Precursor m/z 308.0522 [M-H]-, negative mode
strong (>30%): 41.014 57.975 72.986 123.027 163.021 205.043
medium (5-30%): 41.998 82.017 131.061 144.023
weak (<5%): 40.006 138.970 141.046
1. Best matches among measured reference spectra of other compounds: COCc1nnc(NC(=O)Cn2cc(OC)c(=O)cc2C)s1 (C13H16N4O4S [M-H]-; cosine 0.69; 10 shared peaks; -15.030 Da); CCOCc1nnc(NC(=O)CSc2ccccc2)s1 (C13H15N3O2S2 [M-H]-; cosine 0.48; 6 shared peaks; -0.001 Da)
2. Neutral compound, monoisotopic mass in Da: 309.0606
3. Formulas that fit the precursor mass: C12H11N3O7 (-0.7 ppm), C8H7F4N7O2 (-0.8 ppm), C6H18ClFN5O2PS (+1.1 ppm), C7H11F4N3O6 (+3.5 ppm), C13H15N3O2S2 (-3.5 ppm); 30 CHNOPSFCl formulas within 5 ppm
4. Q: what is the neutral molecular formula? C13H15N3O2S2
5. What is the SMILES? COCc1nnc(NC(=O)CSc2ccc(C)cc2)s1
6. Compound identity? N-(5-Methoxymethyl-[1,3,4]thiadiazol-2-yl)-2-p-tolylsulfanyl-acetamide
7. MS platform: Orbitrap ID-X
8. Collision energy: NCE 60%
